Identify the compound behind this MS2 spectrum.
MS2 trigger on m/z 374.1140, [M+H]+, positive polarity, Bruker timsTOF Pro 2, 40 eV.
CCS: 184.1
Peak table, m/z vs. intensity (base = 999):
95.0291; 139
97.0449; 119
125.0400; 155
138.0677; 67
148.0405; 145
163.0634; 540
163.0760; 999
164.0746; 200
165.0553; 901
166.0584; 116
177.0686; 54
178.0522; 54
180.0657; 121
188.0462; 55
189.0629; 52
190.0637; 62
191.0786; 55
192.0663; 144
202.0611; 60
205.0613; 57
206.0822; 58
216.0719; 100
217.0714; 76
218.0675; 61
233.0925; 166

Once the [M+H]+ adduct is accounted for, M = 374.1140 - 1.0073 = 373.1067 Da.
Formula: C18H16FN3O5, -1.8 ppm, RDBE 12 (one of 119 candidates at 10 ppm).
Candidate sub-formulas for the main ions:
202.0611 C10H8N3O2+, loss of C8H9FO3
125.0400 C7H6FO+, loss of C11H11N3O4
97.0449 C6H6F+, loss of C12H11N3O5
95.0291 C6H4F+, loss of C12H13N3O5
Substructure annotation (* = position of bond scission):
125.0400 *COc1ccc(F)cc1
97.0449 *c1ccc(F)cc1
95.0291 *c1ccc(F)cc1
Structure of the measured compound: N-[4-(3,4-dimethoxyphenyl)-1,2,5-oxadiazol-3-yl]-2-(4-fluorophenoxy)acetamide, C18H16FN3O5, C(=O)(COc1ccc(F)cc1)Nc1nonc1-c1ccc(OC)c(OC)c1.
